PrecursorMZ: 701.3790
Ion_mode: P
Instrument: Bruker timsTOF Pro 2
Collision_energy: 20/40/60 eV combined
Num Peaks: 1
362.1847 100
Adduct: [2M+Na]+
Formula: C20H25N3O2
Fragments: 362.1847 C20H25N3NaO2+
